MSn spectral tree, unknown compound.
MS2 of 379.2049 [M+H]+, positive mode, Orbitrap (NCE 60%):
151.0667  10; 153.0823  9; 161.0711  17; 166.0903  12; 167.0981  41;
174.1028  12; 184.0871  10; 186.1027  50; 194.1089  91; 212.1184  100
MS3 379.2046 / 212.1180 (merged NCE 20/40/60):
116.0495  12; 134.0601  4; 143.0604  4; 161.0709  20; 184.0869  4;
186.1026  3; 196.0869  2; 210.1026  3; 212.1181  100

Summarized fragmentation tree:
C21H24FN6+, minus C8H10FN3 gives C13H14N3+
Formula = C21H23FN6
Smiles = Cc1nc(C2CC2)nc(N2CCN(c3nc4c(cc3C#N)CCC4)CC2)c1F
